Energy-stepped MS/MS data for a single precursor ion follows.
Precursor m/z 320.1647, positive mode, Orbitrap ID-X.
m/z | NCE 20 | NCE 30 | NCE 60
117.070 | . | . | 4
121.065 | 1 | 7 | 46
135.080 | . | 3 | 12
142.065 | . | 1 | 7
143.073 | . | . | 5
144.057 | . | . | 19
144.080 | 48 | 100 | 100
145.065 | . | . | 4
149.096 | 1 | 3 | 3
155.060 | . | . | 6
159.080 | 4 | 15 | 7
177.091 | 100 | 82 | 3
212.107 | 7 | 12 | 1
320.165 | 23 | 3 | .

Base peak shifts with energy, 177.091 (C11H13O2+) first, then 144.080 (C10H10N+) at the top of the ramp.
{"adduct": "[M+H]+", "formula": "C21H21NO2", "smiles": "c1c(NC(=O)CCCc2ccc(OC)cc2)ccc2ccccc12"}
